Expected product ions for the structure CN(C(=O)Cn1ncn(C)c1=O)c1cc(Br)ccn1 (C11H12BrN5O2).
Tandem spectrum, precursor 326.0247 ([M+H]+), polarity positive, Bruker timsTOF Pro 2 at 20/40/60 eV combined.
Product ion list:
strong (>30%): 112.0513 [C4H6N3O+] 226.9821 [C8H8BrN2O+]
medium (5-30%): 140.0462 [C5H6N3O2+] 155.9450 [C5H3BrN+] 186.9874 [C6H8BrN2+] 198.9871 [C7H8BrN2+] 267.9722 326.0251 [C11H13BrN5O2+]
Collision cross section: 161.1
